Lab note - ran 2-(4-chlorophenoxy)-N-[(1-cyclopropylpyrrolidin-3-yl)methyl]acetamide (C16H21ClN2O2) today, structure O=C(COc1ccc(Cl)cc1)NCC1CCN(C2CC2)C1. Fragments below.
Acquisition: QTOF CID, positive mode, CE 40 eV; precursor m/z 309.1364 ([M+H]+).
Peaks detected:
Major [>30%]: 110.0970 | Moderate [5-30%]: 80.0500	82.0656	94.0657	96.0811	108.0813	122.0972	124.1127	141.0107	153.1027	167.1181	309.1373 | Minor [<5%]: 70.0661	84.0810	95.0732	111.0000	111.0921	113.0153	139.1237	153.0110
